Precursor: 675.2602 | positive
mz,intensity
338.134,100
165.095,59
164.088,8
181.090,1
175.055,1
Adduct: [2M+H]+
Formula: C16H20FN3O2S
Instrument: Bruker timsTOF Pro 2
Collision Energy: 40 eV
Ccs: 239.6
